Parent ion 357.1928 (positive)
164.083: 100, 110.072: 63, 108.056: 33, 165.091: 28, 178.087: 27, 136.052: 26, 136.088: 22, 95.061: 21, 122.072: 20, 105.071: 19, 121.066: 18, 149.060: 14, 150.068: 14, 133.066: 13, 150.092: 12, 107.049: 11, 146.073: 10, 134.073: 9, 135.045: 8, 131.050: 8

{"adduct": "[M+H]+", "formula": "C19H24N4O3", "fragments": "164.083 C8H10N3O+; 110.072 C5H8N3+; 108.056 C5H6N3+", "rdbe": "10", "smiles": "COc1cc2c(cc1OC)CN(C1CCN(c3cnn(C)c3)C1=O)CC2", "instrument": "Bruker timsTOF Pro 2", "collision_energy": "60 eV", "ccs": "192.5"}
